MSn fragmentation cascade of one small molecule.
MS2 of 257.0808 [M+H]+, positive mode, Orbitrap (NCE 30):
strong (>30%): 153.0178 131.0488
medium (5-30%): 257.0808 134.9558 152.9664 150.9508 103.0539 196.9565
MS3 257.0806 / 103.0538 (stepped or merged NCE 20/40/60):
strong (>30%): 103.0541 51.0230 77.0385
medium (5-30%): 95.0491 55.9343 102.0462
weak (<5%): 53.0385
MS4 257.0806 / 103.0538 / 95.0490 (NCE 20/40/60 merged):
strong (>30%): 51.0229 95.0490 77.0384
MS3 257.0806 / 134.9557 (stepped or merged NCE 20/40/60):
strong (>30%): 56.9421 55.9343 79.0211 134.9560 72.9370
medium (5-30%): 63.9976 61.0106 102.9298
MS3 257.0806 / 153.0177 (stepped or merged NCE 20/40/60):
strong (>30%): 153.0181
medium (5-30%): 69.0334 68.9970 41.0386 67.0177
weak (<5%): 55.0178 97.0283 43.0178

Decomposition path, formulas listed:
C15H13O4+, minus C7H6O4 gives C8H7+
C15H13O4+, minus C8H8 gives C7H5O4+
Q: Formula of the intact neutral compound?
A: C15H12O4
Q: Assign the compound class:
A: Phenylpropanoids and polyketides > Linear 1,3-diarylpropanoids
Q: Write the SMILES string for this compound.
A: c1c(O)cc(O)c(C(=O)C=Cc2ccccc2)c1O
Q: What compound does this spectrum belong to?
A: Pinocembrin chalcone
